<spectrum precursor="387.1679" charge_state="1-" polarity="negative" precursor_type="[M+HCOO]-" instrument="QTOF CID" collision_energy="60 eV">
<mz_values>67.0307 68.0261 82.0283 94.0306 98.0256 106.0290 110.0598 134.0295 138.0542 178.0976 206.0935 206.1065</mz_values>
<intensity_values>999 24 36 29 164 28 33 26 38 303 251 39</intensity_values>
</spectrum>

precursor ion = C19H23N4O5-
formula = C18H22N4O3
smiles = COc1ccc(N2CC(C(=O)NCCCn3cccn3)CC2=O)cc1
